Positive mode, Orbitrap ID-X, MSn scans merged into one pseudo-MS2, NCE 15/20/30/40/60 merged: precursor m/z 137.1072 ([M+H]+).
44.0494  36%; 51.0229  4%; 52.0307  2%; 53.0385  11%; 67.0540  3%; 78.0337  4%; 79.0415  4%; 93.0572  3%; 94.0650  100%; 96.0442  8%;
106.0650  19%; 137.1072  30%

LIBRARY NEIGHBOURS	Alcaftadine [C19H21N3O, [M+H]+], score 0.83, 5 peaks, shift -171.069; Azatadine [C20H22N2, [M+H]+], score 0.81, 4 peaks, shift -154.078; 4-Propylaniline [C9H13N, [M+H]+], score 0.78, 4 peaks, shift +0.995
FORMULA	C8H12N2
FRAGMENTS	106.0650 C7H8N+, 94.0650 C6H8N+, 93.0572 C6H7N+, 79.0415 C5H5N+, 78.0337 C5H4N+, 44.0494 C2H6N+
RDBE	4
CLASS	Amines
NAME	betahistine
SMILES	CNCCc1ccccn1
